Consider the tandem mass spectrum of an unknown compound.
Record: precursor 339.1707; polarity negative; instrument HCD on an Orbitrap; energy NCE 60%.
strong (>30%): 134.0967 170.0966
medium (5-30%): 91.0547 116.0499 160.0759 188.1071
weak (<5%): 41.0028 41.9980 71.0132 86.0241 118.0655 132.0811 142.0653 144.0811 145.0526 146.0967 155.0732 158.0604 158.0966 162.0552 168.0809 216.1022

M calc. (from [M-H]-): 339.1707 + 1.0073 = 340.1780 Da
Accurate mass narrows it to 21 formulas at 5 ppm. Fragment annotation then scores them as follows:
C15H25ClN6O +0.4 ppm, 96%
C14H25N6O2P +0.9 ppm, 100%
C20H24N2O3 -2.1 ppm, 100%
C13H21FN8O2 +2.4 ppm, 100%
C13H24N8OS -4.1 ppm, 97%
Tie-break: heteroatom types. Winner C20H24N2O3 (-2.1 ppm, RDBE 10); runner-up C14H25N6O2P needs more element kinds.
Assign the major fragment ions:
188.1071 C12H14NO-, loss of C8H9NO2
170.0966 C12H12N-, loss of C8H11NO3
160.0759 C10H10NO-, loss of C10H13NO2
134.0967 C9H12N-, loss of C11H11NO3
91.0547 C7H7-, loss of C13H16N2O3
Give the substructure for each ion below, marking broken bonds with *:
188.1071 *C(*)CC(=O)Nc1c(C)cccc1CC
160.0759 *C(=O)Nc1c(C)cccc1CC
134.0967 *Nc1c(C)cccc1CC
91.0547 *Cc1ccccc1
Thus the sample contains 2-(benzylamino)-4-((2-ethyl-6-methylphenyl)amino)-4-oxobutanoic acid (C20H24N2O3), drawn as CCc1cccc(C)c1NC(=O)CC(NCc1ccccc1)C(=O)O.
Stereo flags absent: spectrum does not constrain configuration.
